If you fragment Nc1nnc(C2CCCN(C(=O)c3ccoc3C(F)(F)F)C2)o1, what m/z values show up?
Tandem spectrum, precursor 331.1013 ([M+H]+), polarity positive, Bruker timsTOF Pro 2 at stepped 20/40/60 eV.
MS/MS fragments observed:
107.0109:7;109.0766:3
117.0154:2;120.0087:9
135.0060:34;145.0102:4
152.0827:29;163.0010:97
246.0740:4;248.0843:27
259.0699:4;270.0856:3
288.0958:4;291.0894:5
311.0964:78;331.1021:100
